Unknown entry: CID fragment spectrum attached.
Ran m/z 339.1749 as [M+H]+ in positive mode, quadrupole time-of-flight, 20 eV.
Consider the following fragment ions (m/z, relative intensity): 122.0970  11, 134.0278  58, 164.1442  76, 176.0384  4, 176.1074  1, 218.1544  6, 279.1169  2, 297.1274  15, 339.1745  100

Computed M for [M+H]+: 339.1749 - 1.0073 = 338.1676
Formula: C17H26N2O3S, +3.6 ppm, RDBE 6 (one of 41 candidates at 10 ppm).
Explained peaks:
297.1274 C14H21N2O3S+, loss of propene (C3H6)
218.1544 C14H20NO+, loss of C3H7NO2S
176.0384 C6H10NO3S+, loss of C11H17N
164.1442 C11H18N+, loss of C6H9NO3S
134.0278 C4H8NO2S+, loss of C13H19NO
122.0970 C8H12N+, loss of C9H15NO3S
Fragment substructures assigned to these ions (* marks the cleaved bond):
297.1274 *N(C(=O)CCN1CCCS1(=O)=O)c1cc(C)ccc1C
218.1544 *CCC(=O)N(c1cc(C)ccc1C)C(C)C
176.0384 *C(=O)CCN1CCCS1(=O)=O
164.1442 *N(c1cc(C)ccc1C)C(C)C
In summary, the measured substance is Cc1ccc(C)c(N(C(=O)CCN2CCCS2(=O)=O)C(C)C)c1, of composition C17H26N2O3S.
